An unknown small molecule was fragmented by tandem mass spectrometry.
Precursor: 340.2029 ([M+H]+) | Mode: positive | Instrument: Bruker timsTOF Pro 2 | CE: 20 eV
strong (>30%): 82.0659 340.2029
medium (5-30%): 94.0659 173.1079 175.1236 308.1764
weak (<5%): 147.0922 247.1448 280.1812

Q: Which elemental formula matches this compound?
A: C20H25N3O2
Q: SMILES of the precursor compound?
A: c1ccccc1C(OC)C(=O)NC1CCN(Cc2cccnc2)CC1
Q: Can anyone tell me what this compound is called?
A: (2R)-2-methoxy-2-phenyl-N-{1-[(pyridin-3-yl)methyl]piperidin-4-yl}acetamide
